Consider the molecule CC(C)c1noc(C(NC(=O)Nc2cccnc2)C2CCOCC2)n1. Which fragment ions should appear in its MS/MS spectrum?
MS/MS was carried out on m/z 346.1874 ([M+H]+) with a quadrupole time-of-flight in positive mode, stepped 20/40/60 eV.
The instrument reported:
78.034   2 | 95.061   4 | 97.065   4 | 114.092   9 | 121.040   100 | 188.107   4 | 226.155   4 | 346.188   7
Ion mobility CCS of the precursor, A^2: 192.9
